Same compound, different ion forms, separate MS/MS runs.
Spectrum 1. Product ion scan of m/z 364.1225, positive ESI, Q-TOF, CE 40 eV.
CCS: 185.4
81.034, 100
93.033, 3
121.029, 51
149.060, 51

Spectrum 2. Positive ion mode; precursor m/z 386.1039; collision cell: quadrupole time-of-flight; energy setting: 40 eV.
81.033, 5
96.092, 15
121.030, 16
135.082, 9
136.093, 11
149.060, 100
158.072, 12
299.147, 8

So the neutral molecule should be 363.1152 from 364.1225 as [M+H]+, 363.1147 from 386.1039 as [M+Na]+.
Molecular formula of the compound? C18H21NO5S. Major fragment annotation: from the [M+Na]+ precursor, 149.060 C9H9O2+, 135.082 C9H11O+, 121.030 C4H9O2S+, 81.033 C5H5O+. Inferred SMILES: CCOc1ccc(C(=O)N(Cc2ccco2)C2CCS(=O)(=O)C2)cc1.
